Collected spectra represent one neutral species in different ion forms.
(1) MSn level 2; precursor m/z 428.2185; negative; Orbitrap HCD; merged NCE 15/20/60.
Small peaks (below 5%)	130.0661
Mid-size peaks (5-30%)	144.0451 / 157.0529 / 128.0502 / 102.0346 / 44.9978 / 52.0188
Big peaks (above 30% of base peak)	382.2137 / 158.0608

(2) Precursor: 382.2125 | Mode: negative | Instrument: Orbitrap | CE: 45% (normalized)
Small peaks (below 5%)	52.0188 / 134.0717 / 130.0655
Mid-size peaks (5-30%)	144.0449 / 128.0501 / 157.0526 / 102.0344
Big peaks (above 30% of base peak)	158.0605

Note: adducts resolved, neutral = 383.2203 from 428.2185 as [M+HCOO]-; 383.2198 from 382.2125 as [M-H]-.
{"formula": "C22H29N3O3", "fragments": "from the [M+HCOO]- precursor, 382.2137 C22H28N3O3-, 158.0608 C10H8NO-, 157.0529 C10H7NO-, 144.0451 C9H6NO-, 128.0502 C9H6N-", "smiles": "C1CCCC(CNC(=O)Cn2ccc(=O)c3ccccc32)(N2CCOCC2)C1"}
